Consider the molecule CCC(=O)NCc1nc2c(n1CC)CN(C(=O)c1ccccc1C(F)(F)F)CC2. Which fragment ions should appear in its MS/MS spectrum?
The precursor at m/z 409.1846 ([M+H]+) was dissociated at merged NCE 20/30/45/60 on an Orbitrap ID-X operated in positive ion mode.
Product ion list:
large [above 30% of base peak]: 173.0209 [C8H4F3O+] / 296.1195 [C17H15FN3O+] / 336.1315 [C17H17F3N3O+] / 409.1849 [C20H24F3N4O2+] | medium [5-30%]: 153.0822 / 248.0819 / 281.0961 / 316.1257 [C17H16F2N3O+]
